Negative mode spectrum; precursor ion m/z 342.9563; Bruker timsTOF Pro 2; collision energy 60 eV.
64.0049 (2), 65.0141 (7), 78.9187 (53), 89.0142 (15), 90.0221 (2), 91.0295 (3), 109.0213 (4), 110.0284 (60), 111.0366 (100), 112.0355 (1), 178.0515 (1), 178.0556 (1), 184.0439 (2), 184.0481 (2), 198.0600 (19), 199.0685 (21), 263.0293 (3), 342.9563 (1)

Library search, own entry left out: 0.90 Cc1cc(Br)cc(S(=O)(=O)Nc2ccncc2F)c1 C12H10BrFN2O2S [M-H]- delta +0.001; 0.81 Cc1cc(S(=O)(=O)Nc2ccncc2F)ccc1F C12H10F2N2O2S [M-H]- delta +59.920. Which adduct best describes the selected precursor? [M-H]-. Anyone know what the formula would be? C12H10BrFN2O2S. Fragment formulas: 111.0366 C5H4FN2-, 109.0213 C5H2FN2-, 91.0295 C5H3N2-, 89.0142 C5HN2-, 78.9187 Br-. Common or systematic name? 2-bromo-N-(3-fluoropyridin-4-yl)-5-methylbenzene-1-sulfonamide. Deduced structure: Cc1ccc(Br)c(S(=O)(=O)Nc2ccncc2F)c1.
